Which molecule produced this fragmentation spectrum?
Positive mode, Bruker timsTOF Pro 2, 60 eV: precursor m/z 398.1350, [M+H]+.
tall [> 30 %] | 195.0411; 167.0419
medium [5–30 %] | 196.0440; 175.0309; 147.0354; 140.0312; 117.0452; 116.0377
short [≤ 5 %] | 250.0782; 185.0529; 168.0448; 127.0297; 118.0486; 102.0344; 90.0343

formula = C18H21F2N3O3S
smiles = O=C(c1ccc2[nH]c(C(F)F)nc2c1)N1CCS(=O)(=O)C2(CCCCC2)C1
